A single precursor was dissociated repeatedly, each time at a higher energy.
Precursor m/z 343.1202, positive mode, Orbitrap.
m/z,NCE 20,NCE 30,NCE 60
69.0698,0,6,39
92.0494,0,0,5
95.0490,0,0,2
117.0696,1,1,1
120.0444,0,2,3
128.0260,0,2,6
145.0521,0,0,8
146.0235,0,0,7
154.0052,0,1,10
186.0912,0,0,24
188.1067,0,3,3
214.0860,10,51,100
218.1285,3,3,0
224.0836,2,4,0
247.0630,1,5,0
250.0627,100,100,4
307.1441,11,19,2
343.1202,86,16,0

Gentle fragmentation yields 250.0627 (C13H13ClNO2+) as the main ion, while stronger fragmentation makes 214.0860 (C13H12NO2+) the main ion.
Ion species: [M+H]+. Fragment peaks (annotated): 307.1441 C19H19N2O2+; 250.0627 C13H13ClNO2+; 214.0860 C13H12NO2+; 186.0912 C12H12NO+; 154.0052 C7H5ClNO+; 69.0698 C5H9+. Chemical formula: C19H19ClN2O2. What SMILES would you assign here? O=C(Nc1ccccc1)c1ccc(Cl)c(NC(=O)C2CCCC2)c1.
